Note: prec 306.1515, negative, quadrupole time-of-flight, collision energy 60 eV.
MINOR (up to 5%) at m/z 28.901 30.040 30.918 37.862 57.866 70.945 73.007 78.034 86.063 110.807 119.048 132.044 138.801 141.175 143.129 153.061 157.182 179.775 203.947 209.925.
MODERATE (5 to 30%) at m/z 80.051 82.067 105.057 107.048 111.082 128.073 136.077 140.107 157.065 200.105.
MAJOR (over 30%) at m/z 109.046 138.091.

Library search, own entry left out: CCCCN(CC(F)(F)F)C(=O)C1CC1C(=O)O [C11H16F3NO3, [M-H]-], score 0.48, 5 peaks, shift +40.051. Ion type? [M-H]-. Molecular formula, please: C17H22FNO3. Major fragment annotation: 140.107 C8H14NO-, 138.091 C8H12NO-, 128.073 C6H10NO2-, 109.046 C7H6F-, 80.051 C5H6N-. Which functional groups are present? carboxylic acid; amide; benzene ring; piperidine; aryl fluoride. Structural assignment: CC(CCc1ccccc1F)C(=O)N1CCC(C(=O)O)CC1.
